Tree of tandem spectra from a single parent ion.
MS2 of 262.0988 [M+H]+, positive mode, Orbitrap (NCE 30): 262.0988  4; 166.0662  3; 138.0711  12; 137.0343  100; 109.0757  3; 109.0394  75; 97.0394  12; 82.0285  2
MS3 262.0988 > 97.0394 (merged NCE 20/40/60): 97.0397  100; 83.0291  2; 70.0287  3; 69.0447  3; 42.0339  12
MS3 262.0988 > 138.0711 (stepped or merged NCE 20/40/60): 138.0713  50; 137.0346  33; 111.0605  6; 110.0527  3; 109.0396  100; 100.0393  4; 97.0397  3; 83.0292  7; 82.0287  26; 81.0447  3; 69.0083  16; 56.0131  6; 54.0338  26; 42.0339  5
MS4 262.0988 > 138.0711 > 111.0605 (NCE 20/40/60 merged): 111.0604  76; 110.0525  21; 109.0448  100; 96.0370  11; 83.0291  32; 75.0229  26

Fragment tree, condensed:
C13H13FN3O2+ -(C9H8FNO)-> C4H5N2O+
C13H13FN3O2+ -(C5H4N2O2)-> C8H9FN+ -(CHN)-> C7H8F+
formula	C13H12FN3O2
smiles	Cc1cc(NC(=O)Cn2cccnc2=O)ccc1F
